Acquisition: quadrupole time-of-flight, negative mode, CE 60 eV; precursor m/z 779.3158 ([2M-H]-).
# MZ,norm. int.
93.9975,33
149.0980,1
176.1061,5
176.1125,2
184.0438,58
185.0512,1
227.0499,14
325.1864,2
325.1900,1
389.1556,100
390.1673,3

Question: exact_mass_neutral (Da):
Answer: 390.1613
Question: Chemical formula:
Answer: C20H26N2O4S
Question: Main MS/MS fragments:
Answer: 227.0499 C9H11N2O3S-, 184.0438 C8H10NO2S-, 93.9975 CH4NO2S-
Question: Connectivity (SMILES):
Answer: CCCOc1ccc(CNC(=O)c2cc(S(=O)(=O)NC)ccc2C)c(C)c1
